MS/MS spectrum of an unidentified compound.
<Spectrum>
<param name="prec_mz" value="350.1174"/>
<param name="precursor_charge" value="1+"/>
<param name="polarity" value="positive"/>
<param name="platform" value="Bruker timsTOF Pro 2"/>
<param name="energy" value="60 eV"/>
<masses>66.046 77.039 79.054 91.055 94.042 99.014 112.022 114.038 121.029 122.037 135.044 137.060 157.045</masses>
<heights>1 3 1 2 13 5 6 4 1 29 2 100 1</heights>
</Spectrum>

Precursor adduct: [M+H]+
Neutral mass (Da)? 349.1096
PRECURSOR_FORMULA: C16H20N3O4S+
Is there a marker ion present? 77.039 = phenyl
Determine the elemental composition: C16H19N3O4S
Give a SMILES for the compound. CCc1ncc(C(=O)NCc2ccc(OCC(N)=O)c(OC)c2)s1
